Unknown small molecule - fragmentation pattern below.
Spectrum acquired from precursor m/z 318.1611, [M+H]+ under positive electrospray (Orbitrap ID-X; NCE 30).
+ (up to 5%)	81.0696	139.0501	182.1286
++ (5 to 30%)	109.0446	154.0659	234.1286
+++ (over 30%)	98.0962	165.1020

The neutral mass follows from [M+H]+ as 318.1611 - 1.0073 = 317.1538 Da.
15 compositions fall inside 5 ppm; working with C17H20FN3O2 (-0.4 ppm; RDBE 9).
Peak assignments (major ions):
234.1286 C14H17FNO+, loss of C3H4N2O
182.1286 C9H16N3O+, loss of C8H5FO
165.1020 C9H13N2O+, loss of C8H8FNO
154.0659 C8H9FNO+, loss of C9H12N2O
109.0446 C7H6F+, loss of C10H15N3O2; fluorobenzyl
98.0962 C6H12N+, loss of C11H9FN2O2
81.0696 C6H9+, loss of C11H12FN3O2
Fragment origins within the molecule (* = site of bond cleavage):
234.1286 *C1(NC(=O)Cc2ccc(F)cc2)CCCCC1
182.1286 *NC1(c2nc(C)no2)CCCCC1
165.1020 *C1(c2nc(C)no2)CCCCC1
154.0659 *NC(=O)Cc1ccc(F)cc1
So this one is 2-(4-fluorophenyl)-N-[1-(3-methyl-1,2,4-oxadiazol-5-yl)cyclohexyl]acetamide, C17H20FN3O2, with SMILES Cc1noc(C2(NC(=O)Cc3ccc(F)cc3)CCCCC2)n1.
